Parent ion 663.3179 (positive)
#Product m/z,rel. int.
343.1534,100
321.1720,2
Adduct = [2M+Na]+
Formula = C19H20N4O
Fragments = 343.1534 C19H20N4NaO+
Rdbe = 12
Instrument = Bruker timsTOF Pro 2
Collision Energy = 20/40/60 eV combined
Ccs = 242.8
